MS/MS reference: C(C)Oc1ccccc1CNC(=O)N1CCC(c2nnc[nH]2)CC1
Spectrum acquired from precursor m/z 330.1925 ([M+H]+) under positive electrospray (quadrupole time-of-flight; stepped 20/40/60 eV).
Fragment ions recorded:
65.039 (2), 77.039 (5), 79.055 (4), 91.055 (52), 96.056 (2), 107.050 (12), 107.086 (9), 110.072 (2), 117.071 (3), 121.064 (2), 135.081 (100), 151.098 (9), 153.114 (17), 179.094 (11), 330.193 (6)
Collision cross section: 182.3
